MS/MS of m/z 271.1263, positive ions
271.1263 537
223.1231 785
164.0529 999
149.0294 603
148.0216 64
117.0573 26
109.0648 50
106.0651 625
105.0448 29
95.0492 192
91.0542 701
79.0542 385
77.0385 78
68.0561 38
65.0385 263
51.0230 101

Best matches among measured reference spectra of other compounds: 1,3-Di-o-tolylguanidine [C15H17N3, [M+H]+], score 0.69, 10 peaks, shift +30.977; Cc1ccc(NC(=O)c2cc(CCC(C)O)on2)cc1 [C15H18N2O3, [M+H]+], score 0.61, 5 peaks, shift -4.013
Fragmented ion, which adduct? [M+H]+
What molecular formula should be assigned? C16H18N2S
Fragment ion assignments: 223.1231 C15H15N2+; 164.0529 C9H10NS+; 91.0542 C7H7+
Which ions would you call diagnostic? 77.0385 = phenyl
2D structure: N(C(=Nc1ccc(C)cc1)SC)c1ccc(C)cc1
Instrument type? Orbitrap ID-X, MSn scans merged into one pseudo-MS2
CE: NCE 20/30/40/60 merged
